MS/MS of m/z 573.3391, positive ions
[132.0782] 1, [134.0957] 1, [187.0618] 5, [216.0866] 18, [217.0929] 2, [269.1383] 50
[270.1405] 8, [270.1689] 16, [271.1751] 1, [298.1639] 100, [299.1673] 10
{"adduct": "[2M+Na]+", "formula": "C14H21N5O", "precursor_ion": "C28H42N10NaO2+", "fragments": "298.1639 C14H21N5NaO+, 270.1689 C13H21N5Na+, 269.1383 C13H18N4NaO+, 216.0866 C8H11N5NaO+, 187.0618 C9H7N4O+", "smiles": "O=C(Nc1cc2n(n1)CCNC2)C1NCC12CCCC2", "instrument": "Bruker timsTOF Pro 2", "collision_energy": "60 eV", "ccs": "241.9"}
